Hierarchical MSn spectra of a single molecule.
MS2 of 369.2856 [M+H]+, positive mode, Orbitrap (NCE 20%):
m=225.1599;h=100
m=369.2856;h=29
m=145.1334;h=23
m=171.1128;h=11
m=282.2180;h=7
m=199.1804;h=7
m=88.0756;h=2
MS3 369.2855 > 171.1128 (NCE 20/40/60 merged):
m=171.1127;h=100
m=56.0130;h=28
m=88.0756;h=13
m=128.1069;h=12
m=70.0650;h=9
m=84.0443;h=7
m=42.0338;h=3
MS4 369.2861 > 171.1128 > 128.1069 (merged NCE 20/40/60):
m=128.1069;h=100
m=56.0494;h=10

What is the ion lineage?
C19H37N4O3+ -(C11H22N2O)-> C8H15N2O2+ -(CHNO)-> C7H14NO+
FORMULA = C19H36N4O3
SMILES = C(=O)(NCC(C)N1CCOCC1)NCC1(N2CCOCC2)CCCCC1
